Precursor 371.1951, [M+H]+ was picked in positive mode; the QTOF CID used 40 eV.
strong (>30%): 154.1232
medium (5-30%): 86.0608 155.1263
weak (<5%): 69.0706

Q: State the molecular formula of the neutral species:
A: C19H25F3N2O2
Q: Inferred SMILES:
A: CN(Cc1ccccc1C(F)(F)F)C(=O)C1COCCN1CC1CCC1
